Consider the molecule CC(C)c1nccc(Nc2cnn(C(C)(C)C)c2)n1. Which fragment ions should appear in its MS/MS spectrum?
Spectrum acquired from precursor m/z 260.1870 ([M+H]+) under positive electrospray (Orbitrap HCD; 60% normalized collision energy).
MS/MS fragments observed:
#m/e, abundance
135.0662, 100
204.1244, 69
108.0553, 46
80.0491, 16
81.0444, 14
188.0930, 14
189.1007, 13
107.0601, 13
70.0648, 12
150.1022, 9
118.0397, 4
160.0868, 3
